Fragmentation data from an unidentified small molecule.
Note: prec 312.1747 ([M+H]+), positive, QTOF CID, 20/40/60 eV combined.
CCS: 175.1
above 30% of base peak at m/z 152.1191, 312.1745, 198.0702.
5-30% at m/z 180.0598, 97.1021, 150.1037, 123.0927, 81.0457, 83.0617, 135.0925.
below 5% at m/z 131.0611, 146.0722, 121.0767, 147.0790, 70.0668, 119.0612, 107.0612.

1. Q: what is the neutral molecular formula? C15H25N3O2S
2. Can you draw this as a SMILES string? CC1CC(C)(CS(=O)(=O)N2CCCC(c3ccn[nH]3)C2)C1
